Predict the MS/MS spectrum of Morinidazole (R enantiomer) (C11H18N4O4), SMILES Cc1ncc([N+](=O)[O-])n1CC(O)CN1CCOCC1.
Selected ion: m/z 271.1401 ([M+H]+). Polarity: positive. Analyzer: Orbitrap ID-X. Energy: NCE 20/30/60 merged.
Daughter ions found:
strong (>30%): 100.0754 144.1013 271.1393
medium (5-30%): 56.0495 70.0652
weak (<5%): 72.0808 98.0597 224.1387
